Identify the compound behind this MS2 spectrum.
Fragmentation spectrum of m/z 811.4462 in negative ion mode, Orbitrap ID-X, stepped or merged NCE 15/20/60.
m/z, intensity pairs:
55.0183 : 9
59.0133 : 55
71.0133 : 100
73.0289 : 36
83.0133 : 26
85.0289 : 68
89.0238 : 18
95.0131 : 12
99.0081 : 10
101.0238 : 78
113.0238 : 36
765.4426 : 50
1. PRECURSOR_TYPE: [M+HCOO]-
2. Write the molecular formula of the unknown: C41H66O13
3. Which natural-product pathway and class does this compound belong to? Terpenoids / Triterpenoids / Ursane and Taraxastane triterpenoids
4. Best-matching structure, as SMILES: CC1CCC2(C(=O)O)CCC3(C)C(=CCC4C5(C)CCC(OC6OCC(O)C(O)C6OC6OC(CO)C(O)C(O)C6O)C(C)(C)C5CCC43C)C2C1(C)O
5. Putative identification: Ilexoside D
